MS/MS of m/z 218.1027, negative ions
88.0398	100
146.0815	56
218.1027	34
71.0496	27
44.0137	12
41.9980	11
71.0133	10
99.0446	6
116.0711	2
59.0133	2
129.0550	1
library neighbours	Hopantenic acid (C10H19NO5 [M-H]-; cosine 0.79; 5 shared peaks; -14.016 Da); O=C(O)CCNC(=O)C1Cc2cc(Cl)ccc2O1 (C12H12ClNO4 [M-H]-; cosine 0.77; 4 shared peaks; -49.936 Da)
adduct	[M-H]-
candidate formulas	C10H18FNOS (+3.0 ppm), C9H17NO5 (-3.2 ppm), C5H13F4N5 (-3.3 ppm)
formula	C9H17NO5
precursor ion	C9H16NO5-
class	Organooxygen compounds / Alcohols and polyols
np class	Amino acids and Peptides / Small peptides / Dipeptides
smiles	CC(C)(CO)C(O)C(=O)NCCC(=O)O
name	pantothenic acid
reported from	Caenorhabditis elegans
instrument	Orbitrap ID-X
collision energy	merged NCE 20/30/60
